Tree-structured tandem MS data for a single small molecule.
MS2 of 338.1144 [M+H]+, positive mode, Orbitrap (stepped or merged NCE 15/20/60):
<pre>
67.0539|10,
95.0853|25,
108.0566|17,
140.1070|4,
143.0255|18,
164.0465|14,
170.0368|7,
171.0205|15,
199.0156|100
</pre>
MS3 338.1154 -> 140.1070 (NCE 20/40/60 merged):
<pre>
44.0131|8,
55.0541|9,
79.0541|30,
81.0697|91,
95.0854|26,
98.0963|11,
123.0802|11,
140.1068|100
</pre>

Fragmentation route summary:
C17H21ClNO4+ -(C9H7ClO3)-> C8H14NO+
1. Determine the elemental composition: C17H20ClNO4
2. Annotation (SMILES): COc1ccc(C(NC(=O)CC2=CCCCC2)C(=O)O)cc1Cl
